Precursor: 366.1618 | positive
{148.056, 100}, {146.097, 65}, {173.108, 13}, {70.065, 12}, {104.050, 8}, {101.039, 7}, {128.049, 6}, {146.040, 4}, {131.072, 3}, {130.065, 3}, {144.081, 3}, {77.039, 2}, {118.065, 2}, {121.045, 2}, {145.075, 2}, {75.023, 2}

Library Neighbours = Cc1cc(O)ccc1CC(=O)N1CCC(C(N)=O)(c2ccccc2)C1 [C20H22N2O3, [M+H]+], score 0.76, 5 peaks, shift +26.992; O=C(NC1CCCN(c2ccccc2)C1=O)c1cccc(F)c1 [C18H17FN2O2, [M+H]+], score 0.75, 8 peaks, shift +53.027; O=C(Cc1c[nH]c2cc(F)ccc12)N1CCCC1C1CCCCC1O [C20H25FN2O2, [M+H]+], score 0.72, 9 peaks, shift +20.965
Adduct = [M+H]+
Formula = C21H20FN3O2
Rdbe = 13
Groups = amide; lactam; benzene ring; indole; aryl fluoride
Smiles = c1ccccc1N1CCCC(NC(=O)Cc2c[nH]c3ccc(F)cc23)C1=O
Instrument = Bruker timsTOF Pro 2
Collision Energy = 60 eV
Ccs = 185.0
